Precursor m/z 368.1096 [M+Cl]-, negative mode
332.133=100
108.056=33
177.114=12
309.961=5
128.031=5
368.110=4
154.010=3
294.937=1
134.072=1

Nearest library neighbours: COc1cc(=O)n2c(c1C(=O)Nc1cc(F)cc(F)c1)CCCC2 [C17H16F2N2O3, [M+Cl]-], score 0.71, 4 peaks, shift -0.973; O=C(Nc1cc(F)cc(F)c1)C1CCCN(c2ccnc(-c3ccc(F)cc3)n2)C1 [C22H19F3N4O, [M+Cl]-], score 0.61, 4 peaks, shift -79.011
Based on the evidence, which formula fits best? C16H17F2N5O
What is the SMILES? Cc1ccc(N2CCN(C(=O)Nc3cc(F)cc(F)c3)CC2)nn1
Which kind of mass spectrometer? Orbitrap ID-X
Which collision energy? stepped or merged NCE 15/20/60
